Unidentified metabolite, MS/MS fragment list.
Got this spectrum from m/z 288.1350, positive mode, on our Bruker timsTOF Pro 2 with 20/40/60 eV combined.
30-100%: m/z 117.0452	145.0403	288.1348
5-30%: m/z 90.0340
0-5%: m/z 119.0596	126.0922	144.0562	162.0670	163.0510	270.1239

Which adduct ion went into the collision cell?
[M+H]+
Based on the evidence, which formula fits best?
C15H17N3O3
SMILES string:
O=C(NC1CCC(C(=O)O)CC1)c1cc2cccnc2[nH]1
